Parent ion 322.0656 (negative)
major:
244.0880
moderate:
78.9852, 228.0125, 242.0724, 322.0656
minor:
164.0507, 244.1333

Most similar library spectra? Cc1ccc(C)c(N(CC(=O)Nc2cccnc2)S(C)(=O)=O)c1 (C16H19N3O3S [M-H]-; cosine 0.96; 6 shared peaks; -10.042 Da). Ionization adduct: [M-H]-. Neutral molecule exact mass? 323.0740. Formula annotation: C14H14FN3O3S. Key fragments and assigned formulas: 244.0880 C13H11FN3O-, 242.0724 C13H9FN3O-, 78.9852 CH3O2S-. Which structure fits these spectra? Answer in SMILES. CS(=O)(=O)N(CC(=O)Nc1cccnc1)c1cccc(F)c1. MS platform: Orbitrap ID-X. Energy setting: 15% (normalized).
